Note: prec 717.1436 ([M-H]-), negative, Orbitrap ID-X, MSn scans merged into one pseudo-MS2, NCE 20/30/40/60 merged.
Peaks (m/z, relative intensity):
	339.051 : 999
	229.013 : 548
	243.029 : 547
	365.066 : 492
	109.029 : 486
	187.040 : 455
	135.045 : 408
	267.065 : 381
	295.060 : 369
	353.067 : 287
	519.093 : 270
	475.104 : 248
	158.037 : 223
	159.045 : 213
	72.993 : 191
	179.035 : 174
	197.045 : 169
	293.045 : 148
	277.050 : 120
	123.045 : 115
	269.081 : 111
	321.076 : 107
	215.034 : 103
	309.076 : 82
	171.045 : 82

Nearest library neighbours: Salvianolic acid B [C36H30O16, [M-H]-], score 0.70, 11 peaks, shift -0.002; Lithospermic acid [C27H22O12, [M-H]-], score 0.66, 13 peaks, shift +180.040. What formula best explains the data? C36H30O16. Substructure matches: carboxylic acid, ester, phenol, benzene ring. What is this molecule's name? Rabdosiin. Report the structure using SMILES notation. O=C(OC(Cc1ccc(O)c(O)c1)C(=O)O)C1=Cc2cc(O)c(O)cc2C(c2ccc(O)c(O)c2)C1C(=O)OC(Cc1ccc(O)c(O)c1)C(=O)O. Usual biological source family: Boraginaceae.
